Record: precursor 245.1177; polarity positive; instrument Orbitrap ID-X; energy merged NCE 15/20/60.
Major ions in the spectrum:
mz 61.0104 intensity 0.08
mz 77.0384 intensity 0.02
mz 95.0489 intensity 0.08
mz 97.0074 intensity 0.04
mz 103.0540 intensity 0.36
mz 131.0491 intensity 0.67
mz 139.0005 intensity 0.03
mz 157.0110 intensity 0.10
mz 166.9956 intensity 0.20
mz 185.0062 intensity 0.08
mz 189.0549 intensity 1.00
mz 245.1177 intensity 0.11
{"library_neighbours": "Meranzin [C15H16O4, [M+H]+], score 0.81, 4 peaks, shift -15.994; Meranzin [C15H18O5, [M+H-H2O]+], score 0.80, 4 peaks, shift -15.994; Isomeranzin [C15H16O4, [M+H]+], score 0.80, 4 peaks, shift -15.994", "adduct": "[M+H]+", "formula": "C15H16O3", "fragments": "189.0549 C11H9O3+, 131.0491 C9H7O+, 103.0540 C8H7+, 97.0074 C8H+", "class": "Phenylpropanoids and polyketides > Coumarins and derivatives", "np_class": "Shikimates and Phenylpropanoids / Coumarins / Simple coumarins", "smiles": "COc1ccc2ccc(=O)oc2c1CC=C(C)C", "name": "Osthole", "main_family": "Apiaceae"}
